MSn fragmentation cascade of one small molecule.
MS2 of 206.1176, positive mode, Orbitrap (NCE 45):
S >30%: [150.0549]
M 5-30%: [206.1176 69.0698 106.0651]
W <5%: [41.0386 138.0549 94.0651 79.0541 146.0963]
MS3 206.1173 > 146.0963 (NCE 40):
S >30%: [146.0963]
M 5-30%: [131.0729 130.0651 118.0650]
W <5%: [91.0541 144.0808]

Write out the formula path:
C12H16NO2+ -(C2H4O2)-> C10H12N+
adduct	[M+H]+
formula	C12H15NO2
smiles	O=C(O)c1ccc(N2CCCCC2)cc1
